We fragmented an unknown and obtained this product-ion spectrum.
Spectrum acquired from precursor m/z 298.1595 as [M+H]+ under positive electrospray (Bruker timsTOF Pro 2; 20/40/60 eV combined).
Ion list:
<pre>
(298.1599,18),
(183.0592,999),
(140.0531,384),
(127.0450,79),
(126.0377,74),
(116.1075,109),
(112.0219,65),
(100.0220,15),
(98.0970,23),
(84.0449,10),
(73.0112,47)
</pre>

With [M+H]+ as the ion type, we get M = 298.1595 - 1.0073 = 297.1522.
Within 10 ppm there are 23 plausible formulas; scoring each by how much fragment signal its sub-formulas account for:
C14H23N3O2S +3.8 ppm, 100%
C13H25ClFNO3 +5.1 ppm, 63%
C12H25FNO4P +5.7 ppm, 63%
C9H24ClN7S +6.7 ppm, 64%
Of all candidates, C14H23N3O2S explains the product ions best (+3.8 ppm, RDBE 5).
Going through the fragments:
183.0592 C8H11N2OS+, loss of C6H13NO
140.0531 C7H10NS+, loss of C7H14N2O2
127.0450 C6H9NS+, loss of C8H15N2O2
126.0377 C6H8NS+, loss of C8H16N2O2
116.1075 C6H14NO+, loss of C8H10N2OS
112.0219 C5H6NS+, loss of C9H18N2O2
Q: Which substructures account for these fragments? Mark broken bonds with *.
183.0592 *C(=O)NCC(C)c1ncc(C)s1
140.0531 *CC(C)c1ncc(C)s1
127.0450 *C(C)c1ncc(C)s1
126.0377 *C(C)c1ncc(C)s1
Final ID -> Cc1cnc(C(C)CNC(=O)N2CC(C)OC(C)C2)s1 | C14H23N3O2S
